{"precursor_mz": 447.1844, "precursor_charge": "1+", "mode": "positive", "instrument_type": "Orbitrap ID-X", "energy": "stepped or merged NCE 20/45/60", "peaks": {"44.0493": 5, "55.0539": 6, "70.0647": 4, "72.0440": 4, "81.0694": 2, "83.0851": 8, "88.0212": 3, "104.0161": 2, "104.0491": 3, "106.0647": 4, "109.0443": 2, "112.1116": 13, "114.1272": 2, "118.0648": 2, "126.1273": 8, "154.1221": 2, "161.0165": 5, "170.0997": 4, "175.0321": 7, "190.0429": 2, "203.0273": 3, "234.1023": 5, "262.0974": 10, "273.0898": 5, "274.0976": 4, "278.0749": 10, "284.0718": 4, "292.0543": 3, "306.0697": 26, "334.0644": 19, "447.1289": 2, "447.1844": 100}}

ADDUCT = [M+H]+
FORMULA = C25H26N4O2S
GROUPS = amide, lactam, thioether, benzene ring
SMILES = O=C1C(c2ccccc2)N=C2c3ccccc3N=C(SCC(=O)N(C)C3CCCCC3)N12
